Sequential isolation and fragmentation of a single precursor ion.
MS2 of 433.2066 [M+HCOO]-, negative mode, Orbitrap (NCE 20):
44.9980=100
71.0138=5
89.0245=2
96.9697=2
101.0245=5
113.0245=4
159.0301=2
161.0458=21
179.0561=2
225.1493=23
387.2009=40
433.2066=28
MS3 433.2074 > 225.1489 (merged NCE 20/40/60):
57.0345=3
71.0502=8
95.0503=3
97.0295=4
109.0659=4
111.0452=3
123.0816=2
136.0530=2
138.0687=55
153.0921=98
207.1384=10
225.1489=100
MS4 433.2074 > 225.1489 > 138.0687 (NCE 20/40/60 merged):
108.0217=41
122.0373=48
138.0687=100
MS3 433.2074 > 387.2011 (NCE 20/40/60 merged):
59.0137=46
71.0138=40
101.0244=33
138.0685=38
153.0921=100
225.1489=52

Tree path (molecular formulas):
C20H33O10- -(C7H12O7)-> C13H21O3- -(C5H11O)-> C8H10O2-
C20H33O10- -(CH2O2)-> C19H31O8-
FORMULA	C19H32O8
CLASS	Fatty Acyls / Fatty acyl glycosides
SMILES	CC(C=CC1(O)C(C)CC(=O)CC1(C)C)OC1OC(CO)C(O)C(O)C1O
NAME	Dihydroroseoside
